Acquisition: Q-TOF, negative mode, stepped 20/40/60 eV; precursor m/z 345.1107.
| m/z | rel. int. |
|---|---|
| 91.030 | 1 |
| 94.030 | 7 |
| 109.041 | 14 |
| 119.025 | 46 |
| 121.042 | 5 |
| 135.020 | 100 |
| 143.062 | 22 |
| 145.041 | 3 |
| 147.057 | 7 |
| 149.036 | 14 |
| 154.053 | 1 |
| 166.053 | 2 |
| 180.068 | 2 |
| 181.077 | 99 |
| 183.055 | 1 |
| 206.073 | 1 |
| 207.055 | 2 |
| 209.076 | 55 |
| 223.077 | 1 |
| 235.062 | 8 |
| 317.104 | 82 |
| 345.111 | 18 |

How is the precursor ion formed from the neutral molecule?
[M-H]-
Q: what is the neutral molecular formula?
C18H14N6O2
Which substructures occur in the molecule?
amide; phenol; benzene ring; pyridine
Name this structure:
N-(3-hydroxypyridin-2-yl)-5-methyl-1-(quinolin-5-yl)-1H-1,2,3-triazole-4-carboxamide
What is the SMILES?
Cc1c(C(=O)Nc2ncccc2O)nnn1-c1cccc2ncccc12
